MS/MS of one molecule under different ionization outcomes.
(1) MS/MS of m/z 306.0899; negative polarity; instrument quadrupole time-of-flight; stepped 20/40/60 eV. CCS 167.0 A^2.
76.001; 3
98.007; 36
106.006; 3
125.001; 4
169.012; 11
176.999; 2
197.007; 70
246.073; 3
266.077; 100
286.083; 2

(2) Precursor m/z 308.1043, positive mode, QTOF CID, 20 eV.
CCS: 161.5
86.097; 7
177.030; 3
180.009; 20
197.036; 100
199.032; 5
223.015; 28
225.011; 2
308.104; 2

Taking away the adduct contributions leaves 307.0972 from 306.0899 as [M-H]-, 307.0970 from 308.1043 as [M+H]+.
Best-fit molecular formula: C12H16F3N3OS
Annotate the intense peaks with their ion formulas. from the [M+H]+ precursor, 223.015 C7H6F3N2OS+; 197.036 C6H8F3N2S+; 180.009 C6H5F3NS+; 86.097 C5H12N+
Any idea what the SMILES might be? CCC1(NC(=O)NC(c2nc(C)cs2)C(F)(F)F)CC1
